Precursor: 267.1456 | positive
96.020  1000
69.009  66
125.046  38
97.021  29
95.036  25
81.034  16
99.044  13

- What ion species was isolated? [M+H]+
- Mass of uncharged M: 266.1379
- what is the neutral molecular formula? C12H18N4O3
- Assign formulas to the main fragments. 125.046 C4H5N4O+; 96.020 C3H2N3O+
- Structure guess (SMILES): CC(C)(C)n1cnc(C(=O)NCC2(C(=O)O)CC2)n1
- Instrument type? Bruker timsTOF Pro 2
- CE: 60 eV
- Collision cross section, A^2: 165.5
